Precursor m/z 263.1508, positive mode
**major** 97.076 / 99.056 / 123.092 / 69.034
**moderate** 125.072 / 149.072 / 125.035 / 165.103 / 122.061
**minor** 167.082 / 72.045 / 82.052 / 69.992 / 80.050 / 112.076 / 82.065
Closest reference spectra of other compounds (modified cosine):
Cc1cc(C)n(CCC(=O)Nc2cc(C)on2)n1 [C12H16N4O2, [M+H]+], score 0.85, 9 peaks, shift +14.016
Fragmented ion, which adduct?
[M+H]+
Candidate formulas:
C13H18N4O2 (+2.1 ppm), C10H19FN4O3 (-2.3 ppm), C13H26OS2 (+3.9 ppm), C8H18F4N4O (+7.1 ppm), C12H22O6 (+7.2 ppm); 8 CHNOPSFCl formulas within 10 ppm
Neutral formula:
C13H18N4O2
Please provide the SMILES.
Cc1cc(C)n(C(C)CC(=O)Nc2cc(C)on2)n1
Which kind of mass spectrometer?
Bruker timsTOF Pro 2
Collision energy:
40 eV
CCS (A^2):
160.3
